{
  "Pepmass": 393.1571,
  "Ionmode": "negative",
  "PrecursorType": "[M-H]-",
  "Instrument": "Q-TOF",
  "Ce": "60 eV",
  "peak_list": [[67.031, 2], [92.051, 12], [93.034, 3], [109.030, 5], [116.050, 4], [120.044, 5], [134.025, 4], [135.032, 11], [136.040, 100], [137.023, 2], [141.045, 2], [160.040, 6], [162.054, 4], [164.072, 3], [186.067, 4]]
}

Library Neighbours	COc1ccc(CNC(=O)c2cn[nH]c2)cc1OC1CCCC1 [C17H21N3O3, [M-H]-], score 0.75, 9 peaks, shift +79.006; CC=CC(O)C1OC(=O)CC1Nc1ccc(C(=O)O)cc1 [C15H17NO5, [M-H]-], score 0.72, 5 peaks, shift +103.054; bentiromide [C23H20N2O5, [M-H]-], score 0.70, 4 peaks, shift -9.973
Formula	C21H22N4O4
Precursor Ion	C21H21N4O4-
Fragments	160.040 C9H6NO2-; 135.032 C5H3N4O-; 120.044 C7H6NO-
Smiles	CCOc1cc(CNC(=O)c2cc(C(N)=O)n(-c3ccccc3)n2)ccc1OC
